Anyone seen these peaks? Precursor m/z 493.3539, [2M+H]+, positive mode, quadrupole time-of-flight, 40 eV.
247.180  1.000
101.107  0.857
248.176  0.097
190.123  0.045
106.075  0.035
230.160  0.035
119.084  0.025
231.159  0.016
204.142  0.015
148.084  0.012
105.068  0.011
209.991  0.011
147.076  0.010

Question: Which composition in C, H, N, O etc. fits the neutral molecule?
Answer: C15H22N2O
Question: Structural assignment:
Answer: Cc1cccc(CCC(=O)N2CCNC(C)C2)c1
